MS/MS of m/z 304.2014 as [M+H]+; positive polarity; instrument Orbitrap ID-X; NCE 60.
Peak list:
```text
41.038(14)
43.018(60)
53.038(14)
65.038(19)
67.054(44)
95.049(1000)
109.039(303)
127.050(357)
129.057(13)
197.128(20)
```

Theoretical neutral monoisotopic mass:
303.1947
Based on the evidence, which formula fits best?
C17H25N3O2
How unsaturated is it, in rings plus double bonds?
7
Structure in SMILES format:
CCC(CC)n1nc(C(=O)N(C)Cc2ccc(C)o2)cc1C
